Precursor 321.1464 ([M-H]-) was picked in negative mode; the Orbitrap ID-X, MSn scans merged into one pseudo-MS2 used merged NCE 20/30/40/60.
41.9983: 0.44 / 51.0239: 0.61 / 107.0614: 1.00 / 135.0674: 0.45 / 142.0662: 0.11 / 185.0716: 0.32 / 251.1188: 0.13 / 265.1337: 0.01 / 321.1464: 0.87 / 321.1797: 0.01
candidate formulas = C17H18N6O (-1.7 ppm), C14H27O6P (-2.6 ppm), C15H27ClO5 (-3.2 ppm), C19H27ClS (+4.6 ppm); 18 CHNOPSFCl formulas within 5 ppm
formula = C17H18N6O
fragments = 251.1188 C16H15N2O-; 185.0716 C11H9N2O-; 142.0662 C10H8N-; 135.0674 C6H7N4-; 41.9983 CNO-
smiles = Cc1ccnc2ccc(C(=O)NC3(c4nn[nH]n4)CCCC3)cc12
